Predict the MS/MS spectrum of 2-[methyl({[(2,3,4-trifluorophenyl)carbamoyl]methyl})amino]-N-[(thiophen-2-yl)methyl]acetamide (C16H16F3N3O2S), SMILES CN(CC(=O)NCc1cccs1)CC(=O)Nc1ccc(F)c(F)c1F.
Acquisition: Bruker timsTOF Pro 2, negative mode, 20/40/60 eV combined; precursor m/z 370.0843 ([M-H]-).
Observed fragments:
s [30-100%]: m/z 146.022
m [5-30%]: m/z 106.010; 223.055
w [0-5%]: m/z 86.004; 126.017; 154.011; 154.033
Collision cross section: 179.8
